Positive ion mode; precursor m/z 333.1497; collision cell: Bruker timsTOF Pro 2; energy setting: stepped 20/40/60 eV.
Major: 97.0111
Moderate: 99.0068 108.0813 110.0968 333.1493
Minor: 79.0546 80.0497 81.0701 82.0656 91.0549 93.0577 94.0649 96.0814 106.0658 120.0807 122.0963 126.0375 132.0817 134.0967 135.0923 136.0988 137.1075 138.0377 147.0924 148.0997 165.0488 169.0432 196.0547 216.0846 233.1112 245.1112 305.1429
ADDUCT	[M+H]+
FORMULA	C15H20N6OS
SMILES	O=C(Cn1cnnn1)N(Cc1ccsc1)C1CC12CCNCC2
NAME	N-{6-azaspiro[2.5]octan-1-yl}-2-(1H-1,2,3,4-tetrazol-1-yl)-N-[(thiophen-3-yl)methyl]acetamide
